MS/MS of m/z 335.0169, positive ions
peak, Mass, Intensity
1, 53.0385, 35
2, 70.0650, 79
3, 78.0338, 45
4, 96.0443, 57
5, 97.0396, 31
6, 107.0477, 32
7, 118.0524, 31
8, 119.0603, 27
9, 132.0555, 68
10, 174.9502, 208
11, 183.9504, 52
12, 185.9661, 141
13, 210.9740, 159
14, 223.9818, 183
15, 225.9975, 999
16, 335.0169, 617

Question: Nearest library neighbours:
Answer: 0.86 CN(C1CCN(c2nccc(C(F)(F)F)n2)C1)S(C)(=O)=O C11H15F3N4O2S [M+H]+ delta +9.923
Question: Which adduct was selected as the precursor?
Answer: [M+H]+
Question: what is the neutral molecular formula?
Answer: C10H15BrN4O2S
Question: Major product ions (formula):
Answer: 225.9975 C8H9BrN3+; 223.9818 C8H7BrN3+; 210.9740 C7H6BrN3+; 185.9661 C5H5BrN3+; 183.9504 C5H3BrN3+; 132.0555 C7H6N3+; 78.0338 C5H4N+; 70.0650 C4H8N+
Question: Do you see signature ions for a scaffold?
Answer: 70.0650 = pyrrolinium (proline/pyrrolidine immonium)
Question: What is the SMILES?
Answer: CN(C1CCN(c2ncc(Br)cn2)C1)S(C)(=O)=O
Question: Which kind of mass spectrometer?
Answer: Orbitrap ID-X, MSn scans merged into one pseudo-MS2
Question: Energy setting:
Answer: NCE 20/40/45/60 merged
